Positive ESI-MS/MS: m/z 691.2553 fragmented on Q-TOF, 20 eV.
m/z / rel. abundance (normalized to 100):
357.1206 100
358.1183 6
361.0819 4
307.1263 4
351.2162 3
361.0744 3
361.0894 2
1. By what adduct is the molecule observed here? [2M+Na]+
2. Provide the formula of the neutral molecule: C20H18N2O3
